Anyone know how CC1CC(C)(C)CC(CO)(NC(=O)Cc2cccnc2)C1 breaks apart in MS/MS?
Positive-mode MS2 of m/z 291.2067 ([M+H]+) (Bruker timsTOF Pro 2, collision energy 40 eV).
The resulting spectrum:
strong (>30%): 120.0449 [C7H6NO+] 137.0715 [C7H9N2O+]
medium (5-30%): 92.0502 [C6H6N+] 93.0581 [C6H7N+]
weak (<5%): 81.0707 [C6H9+] 95.0861 [C7H11+]
CCS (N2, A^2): 179.3
